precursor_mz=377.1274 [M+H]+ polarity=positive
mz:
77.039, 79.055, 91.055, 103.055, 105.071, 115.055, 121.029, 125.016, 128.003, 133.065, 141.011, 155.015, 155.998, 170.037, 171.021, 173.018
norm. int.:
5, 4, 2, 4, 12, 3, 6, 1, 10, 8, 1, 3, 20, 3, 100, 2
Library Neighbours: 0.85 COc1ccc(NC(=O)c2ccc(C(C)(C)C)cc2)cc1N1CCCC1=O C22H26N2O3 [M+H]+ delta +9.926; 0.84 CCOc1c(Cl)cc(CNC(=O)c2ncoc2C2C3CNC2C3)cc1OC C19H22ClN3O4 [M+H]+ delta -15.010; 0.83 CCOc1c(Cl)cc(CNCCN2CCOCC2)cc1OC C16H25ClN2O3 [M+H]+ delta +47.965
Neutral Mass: 376.1190
Candidate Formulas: C13H25FO9S (-0.6 ppm), C19H21ClN2O4 (+3.0 ppm), C14H22Cl2N6O2 (+5.3 ppm), C11H20ClF3N6O3 (-9.6 ppm); 127 CHNOPSFCl formulas within 10 ppm
Formula: C19H21ClN2O4
Fragments: 171.021 C8H8ClO2+; 155.998 C7H5ClO2+; 133.065 C9H9O+; 128.003 C6H5ClO+; 105.071 C8H9+
Groups: amide; alcohol; methoxy; secondary amine; benzene ring; aryl chloride
Name: 2-[2-chloro-4-({[(1S,2R)-2-hydroxy-2,3-dihydro-1H-inden-1-yl]amino}methyl)-6-methoxyphenoxy]acetamide
Smiles: COc1cc(CNC2c3ccccc3CC2O)cc(Cl)c1OCC(N)=O
Instrument: Bruker timsTOF Pro 2
Collision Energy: 60 eV
Ccs: 184.3
